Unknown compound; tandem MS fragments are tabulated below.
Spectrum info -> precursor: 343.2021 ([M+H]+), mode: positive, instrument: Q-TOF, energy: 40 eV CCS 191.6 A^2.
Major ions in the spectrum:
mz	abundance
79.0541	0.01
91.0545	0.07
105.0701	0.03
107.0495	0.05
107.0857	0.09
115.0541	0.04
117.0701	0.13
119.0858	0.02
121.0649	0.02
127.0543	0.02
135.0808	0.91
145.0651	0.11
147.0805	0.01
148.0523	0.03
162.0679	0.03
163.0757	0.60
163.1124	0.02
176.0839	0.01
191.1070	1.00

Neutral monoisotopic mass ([M+H]+): 343.2021 - 1.0073 = 342.1948 Da
Candidates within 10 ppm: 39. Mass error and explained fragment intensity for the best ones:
C20H26N2O3 +1.4 ppm, 99%
C17H27FN2O4 -1.9 ppm, 95%
C18H31O4P -3.4 ppm, 95%
C14H27N6O2P +4.4 ppm, 98%
C13H23FN8O2 +5.9 ppm, 99%
Parsimony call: C20H26N2O3 (+1.4 ppm, RDBE 9) beats C13H23FN8O2, which covers the fragments equally but needs more heteroatom kinds.
Reading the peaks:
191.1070 C12H15O2+, loss of C8H12N2O
163.0757 C10H11O2+, loss of C10H16N2O
145.0651 C10H9O+, loss of C10H18N2O2
135.0808 C9H11O+, loss of C11H16N2O2
117.0701 C9H9+, loss of C11H18N2O3
107.0857 C8H11+, loss of C12H16N2O3
91.0545 C7H7+, loss of C13H20N2O3; benzyl/tropylium
Best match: CCOc1cc(CNCc2noc3c2CCCC3)c2c(c1)CC(C)O2 [C20H26N2O3]
